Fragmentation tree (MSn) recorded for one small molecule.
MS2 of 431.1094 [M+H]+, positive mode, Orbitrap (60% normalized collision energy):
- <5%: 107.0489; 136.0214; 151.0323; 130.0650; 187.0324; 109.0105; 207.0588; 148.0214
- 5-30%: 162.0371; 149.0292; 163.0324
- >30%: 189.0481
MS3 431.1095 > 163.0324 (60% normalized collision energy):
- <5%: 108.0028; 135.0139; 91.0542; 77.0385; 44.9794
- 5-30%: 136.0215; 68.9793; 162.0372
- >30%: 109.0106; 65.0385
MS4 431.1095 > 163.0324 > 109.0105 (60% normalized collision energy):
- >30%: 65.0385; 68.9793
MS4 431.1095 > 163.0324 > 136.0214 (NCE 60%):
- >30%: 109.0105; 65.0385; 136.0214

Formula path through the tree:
C21H23N2O4S2+ -(C13H16O4S)-> C8H7N2S+ -(C2H2N2)-> C6H5S+
C21H23N2O4S2+ -(C13H16O4S)-> C8H7N2S+ -(CHN)-> C7H6NS+
Which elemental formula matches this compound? C21H22N2O4S2. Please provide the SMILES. CC(C)S(=O)(=O)c1ccc(CC(=O)OC2CN(c3nc4ccccc4s3)C2)cc1.
